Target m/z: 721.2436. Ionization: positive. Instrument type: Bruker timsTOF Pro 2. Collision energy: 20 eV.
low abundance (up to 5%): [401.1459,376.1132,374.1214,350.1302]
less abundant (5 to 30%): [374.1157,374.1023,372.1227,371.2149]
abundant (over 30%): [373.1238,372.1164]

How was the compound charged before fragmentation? [2M+Na]+
What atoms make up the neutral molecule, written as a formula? C17H20FN3O2S
